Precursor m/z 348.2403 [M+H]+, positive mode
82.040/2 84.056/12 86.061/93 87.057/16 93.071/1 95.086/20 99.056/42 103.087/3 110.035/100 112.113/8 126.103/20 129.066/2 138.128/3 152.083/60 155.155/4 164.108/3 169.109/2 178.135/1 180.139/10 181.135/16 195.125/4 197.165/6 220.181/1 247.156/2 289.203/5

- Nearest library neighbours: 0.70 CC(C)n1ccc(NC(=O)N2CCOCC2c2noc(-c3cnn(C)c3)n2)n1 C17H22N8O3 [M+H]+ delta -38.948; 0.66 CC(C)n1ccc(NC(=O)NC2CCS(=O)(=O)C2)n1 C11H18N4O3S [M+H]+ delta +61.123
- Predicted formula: C18H29N5O2
- Double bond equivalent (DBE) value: 7
- Annotation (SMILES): CC(=O)N1CCN(C(=O)Nc2ccn(C(C)C)n2)CC12CCCCC2
- Which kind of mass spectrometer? Bruker timsTOF Pro 2
- Collision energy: 40 eV
- CCS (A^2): 188.5
